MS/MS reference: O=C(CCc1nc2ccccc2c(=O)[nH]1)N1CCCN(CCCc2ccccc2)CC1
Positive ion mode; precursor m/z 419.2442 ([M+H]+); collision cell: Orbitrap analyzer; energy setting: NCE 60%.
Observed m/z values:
high [above 30% of base peak]:
173.0707 [C10H9N2O+]; 201.0655 [C11H9N2O2+]
mid [5-30%]:
58.0649 [C3H8N+]; 72.0804 [C4H10N+]; 87.0913; 219.1855 [C14H23N2+]
low [below 5%]:
44.0493 [C2H6N+]; 91.0539 [C7H7+]
